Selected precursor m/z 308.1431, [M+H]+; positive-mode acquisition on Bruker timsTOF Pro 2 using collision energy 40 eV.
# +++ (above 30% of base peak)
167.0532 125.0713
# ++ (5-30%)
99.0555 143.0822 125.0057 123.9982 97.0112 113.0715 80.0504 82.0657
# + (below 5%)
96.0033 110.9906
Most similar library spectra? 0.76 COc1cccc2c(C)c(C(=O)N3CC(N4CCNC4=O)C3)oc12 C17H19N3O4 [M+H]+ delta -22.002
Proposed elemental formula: C15H21N3O2S
Q: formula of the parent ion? C15H22N3O2S+
Which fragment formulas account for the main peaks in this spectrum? 167.0532 C9H11OS+; 125.0713 C6H9N2O+; 125.0057 C6H5OS+; 99.0555 C4H7N2O+; 97.0112 C5H5S+
Top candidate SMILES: CC(C)Cc1ccc(C(=O)N2CC(N3CCNC3=O)C2)s1
